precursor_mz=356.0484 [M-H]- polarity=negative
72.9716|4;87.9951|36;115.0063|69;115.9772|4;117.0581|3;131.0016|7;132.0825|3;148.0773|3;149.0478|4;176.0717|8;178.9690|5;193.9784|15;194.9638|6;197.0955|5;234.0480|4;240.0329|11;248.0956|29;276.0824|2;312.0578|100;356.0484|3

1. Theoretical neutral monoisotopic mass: 357.0550
2. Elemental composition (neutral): C14H16ClN3O4S
3. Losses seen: CO2 (carbon dioxide) to 312.0578
4. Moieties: carboxylic acid; aniline nitrogen; sulfonamide; benzene ring; pyrazole; aryl chloride
5. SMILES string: CC(C)c1cccc(C(=O)O)c1NS(=O)(=O)c1c(Cl)cnn1C
6. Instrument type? Bruker timsTOF Pro 2
7. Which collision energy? 40 eV
8. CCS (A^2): 179.0
